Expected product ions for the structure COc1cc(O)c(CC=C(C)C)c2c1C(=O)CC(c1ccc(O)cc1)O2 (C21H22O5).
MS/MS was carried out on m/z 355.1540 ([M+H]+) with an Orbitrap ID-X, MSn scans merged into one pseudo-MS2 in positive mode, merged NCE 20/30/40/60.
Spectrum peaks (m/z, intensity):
51.023 / 0.04,
52.031 / 0.09,
53.039 / 0.05,
55.018 / 0.06,
65.002 / 0.03,
65.039 / 0.08,
68.997 / 0.05,
79.018 / 0.03,
80.026 / 0.05,
92.997 / 0.10,
95.049 / 0.07,
107.049 / 0.04,
108.021 / 0.08,
113.023 / 0.06,
151.039 / 0.04,
179.034 / 1.00,
197.045 / 0.08,
235.097 / 0.06,
299.092 / 0.12,
355.154 / 0.06
